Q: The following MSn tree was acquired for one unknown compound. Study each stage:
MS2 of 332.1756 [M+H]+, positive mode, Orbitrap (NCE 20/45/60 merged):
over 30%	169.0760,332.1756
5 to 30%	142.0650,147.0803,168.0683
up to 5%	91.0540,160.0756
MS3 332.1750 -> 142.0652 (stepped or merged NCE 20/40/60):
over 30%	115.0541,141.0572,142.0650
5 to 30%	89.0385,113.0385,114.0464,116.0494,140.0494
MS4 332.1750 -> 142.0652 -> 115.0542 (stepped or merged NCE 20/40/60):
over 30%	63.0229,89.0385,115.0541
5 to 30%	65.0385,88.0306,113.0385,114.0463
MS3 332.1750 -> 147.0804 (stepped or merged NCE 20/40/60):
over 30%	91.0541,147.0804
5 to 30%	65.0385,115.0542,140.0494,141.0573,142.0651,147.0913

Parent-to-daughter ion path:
C21H22N3O+ -(C11H14N2O)-> C10H8N+ -(CHN)-> C9H7+
C21H22N3O+ -(C11H11N3)-> C10H11O+
{"formula": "C21H21N3O", "smiles": "CCCc1ccc(C(=O)NCc2cccnc2-c2ccncc2)cc1"}
